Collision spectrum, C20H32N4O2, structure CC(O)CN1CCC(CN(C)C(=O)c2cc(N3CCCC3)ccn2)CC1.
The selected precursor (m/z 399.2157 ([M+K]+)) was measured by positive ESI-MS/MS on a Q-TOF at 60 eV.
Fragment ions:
**strong, >30%** 98.0982 [C6H12N+] / 147.0925 [C9H11N2+] / 177.1020 [C10H13N2O+]
**medium, 5-30%** 228.1508 [C14H18N3+]
